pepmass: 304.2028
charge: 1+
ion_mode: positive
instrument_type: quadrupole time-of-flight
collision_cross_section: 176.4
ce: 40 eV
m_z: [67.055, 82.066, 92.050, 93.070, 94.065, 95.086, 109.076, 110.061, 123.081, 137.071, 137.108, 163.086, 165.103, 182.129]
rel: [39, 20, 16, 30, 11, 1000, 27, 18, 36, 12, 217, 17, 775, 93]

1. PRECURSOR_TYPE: [M+H]+
2. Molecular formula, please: C17H25N3O2
3. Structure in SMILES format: CCc1n[nH]c(=O)c(CNC(=O)C2CC3CCC2C3)c1CC
